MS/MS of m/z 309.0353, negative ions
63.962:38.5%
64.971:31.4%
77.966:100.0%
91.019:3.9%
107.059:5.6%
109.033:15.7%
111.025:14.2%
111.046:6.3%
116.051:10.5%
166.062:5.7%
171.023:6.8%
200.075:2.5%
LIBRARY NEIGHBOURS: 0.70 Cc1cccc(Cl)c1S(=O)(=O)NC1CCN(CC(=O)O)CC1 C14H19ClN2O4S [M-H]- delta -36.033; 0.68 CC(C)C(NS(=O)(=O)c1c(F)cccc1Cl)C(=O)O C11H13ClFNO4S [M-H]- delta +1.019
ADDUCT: [M-H]-
NEUTRAL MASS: 310.0424
CANDIDATE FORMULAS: C13H11FN2O4S (+0.7 ppm), C16H7F5O (+2.8 ppm), C10H13Cl2FN4O2 (+8.4 ppm); 84 CHNOPSFCl formulas within 10 ppm
FORMULA: C13H11FN2O4S
FRAGMENTS: 77.966 NO2S-; 64.971 HO2S-; 63.962 O2S-
SMILES: n1ccccc1CNS(=O)(=O)c1cc(C(=O)O)ccc1F
INSTRUMENT: Bruker timsTOF Pro 2
COLLISION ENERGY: 60 eV
CCS: 159.7
